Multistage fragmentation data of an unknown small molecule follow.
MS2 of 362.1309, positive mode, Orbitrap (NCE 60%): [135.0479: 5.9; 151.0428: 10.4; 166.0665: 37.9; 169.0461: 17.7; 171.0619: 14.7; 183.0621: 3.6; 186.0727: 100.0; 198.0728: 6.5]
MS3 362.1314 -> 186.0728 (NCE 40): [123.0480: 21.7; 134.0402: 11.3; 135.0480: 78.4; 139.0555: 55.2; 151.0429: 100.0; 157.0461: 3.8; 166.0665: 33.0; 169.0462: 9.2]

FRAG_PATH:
C18H18F2N3O3+ -(C9H8N2O2)-> C9H10F2NO+
What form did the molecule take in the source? [M+H]+
Empirical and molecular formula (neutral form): C18H17F2N3O3
Structure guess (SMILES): COc1cc(F)c(C2CNC(=O)C2NC(=O)Nc2ccccc2)c(F)c1
